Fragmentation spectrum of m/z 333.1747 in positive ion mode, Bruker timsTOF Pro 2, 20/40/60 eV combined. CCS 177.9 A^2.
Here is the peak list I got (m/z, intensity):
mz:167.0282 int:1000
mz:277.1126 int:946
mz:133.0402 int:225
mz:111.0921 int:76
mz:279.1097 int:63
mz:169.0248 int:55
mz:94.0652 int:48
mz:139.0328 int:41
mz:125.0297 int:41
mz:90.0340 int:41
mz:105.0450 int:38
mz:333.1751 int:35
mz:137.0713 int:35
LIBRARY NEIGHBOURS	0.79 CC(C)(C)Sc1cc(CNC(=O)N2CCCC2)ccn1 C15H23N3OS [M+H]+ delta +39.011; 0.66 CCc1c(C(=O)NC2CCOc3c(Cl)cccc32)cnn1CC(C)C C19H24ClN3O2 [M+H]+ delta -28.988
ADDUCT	[M+H]+
NEUTRAL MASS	332.1671
FORMULA	C17H24N4OS
FRAGMENTS	277.1126 C13H17N4OS+; 167.0282 C7H7N2OS+; 133.0402 C7H5N2O+; 111.0921 C6H11N2+; 94.0652 C6H8N+
SMILES	CC(C)(C)Sc1cc(CNC(=O)N2CCC(C#N)CC2)ccn1
